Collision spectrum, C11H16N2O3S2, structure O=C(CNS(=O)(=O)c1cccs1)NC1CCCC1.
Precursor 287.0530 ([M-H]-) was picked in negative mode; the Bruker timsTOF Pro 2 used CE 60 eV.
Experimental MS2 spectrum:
strong (>30%): 77.966 [NO2S-] 82.997 [C4H3S-]
medium (5-30%): 161.969 [C4H4NO2S2-]
weak (<5%): 84.082 [C5H10N-]
